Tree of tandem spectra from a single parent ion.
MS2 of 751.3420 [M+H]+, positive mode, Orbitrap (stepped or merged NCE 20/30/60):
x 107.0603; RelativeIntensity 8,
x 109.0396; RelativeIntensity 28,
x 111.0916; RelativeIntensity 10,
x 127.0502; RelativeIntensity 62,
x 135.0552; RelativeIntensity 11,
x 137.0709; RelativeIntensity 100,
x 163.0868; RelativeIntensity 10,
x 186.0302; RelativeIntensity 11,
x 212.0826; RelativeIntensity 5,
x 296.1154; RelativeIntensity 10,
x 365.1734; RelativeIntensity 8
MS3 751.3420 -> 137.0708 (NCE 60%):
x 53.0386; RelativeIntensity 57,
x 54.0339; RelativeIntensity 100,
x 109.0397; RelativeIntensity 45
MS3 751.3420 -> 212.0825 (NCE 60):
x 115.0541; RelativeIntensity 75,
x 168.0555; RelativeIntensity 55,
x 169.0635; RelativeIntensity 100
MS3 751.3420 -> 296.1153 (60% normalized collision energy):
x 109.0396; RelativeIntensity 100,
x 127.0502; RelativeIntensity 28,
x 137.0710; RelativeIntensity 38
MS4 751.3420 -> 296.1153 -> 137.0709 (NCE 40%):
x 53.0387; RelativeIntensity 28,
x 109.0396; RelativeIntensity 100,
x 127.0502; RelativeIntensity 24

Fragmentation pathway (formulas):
C37H43N12O6+ -(C30H34N10O5)-> C7H9N2O+
C37H43N12O6+ -(C25H33N9O5)-> C12H10N3O+
C37H43N12O6+ -(C22H29N7O4)-> C15H14N5O2+ -(C8H5N3O)-> C7H9N2O+
Deduce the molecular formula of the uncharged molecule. C37H42N12O6
Structure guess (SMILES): CCn1nc(C)cc1C(=O)Nc1nc2cc(C(N)=O)ccc2n1CC=CCn1c(NC(=O)c2cc(C)nn2CC)nc2cc(C(N)=O)cc(OCCCO)c21
What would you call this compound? STING agonist-3
